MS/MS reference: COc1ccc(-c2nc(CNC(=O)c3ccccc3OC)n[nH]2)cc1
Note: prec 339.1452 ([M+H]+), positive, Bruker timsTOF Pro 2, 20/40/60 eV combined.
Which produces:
135.0449 100 = C8H7O2+
339.1457 21 = C18H19N4O3+
77.0388 19 = C6H5+
92.0262 6
188.0824 5 = C10H10N3O+
134.0608 2 = C8H8NO+
79.0546 2 = C6H7+
CCS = 185.3
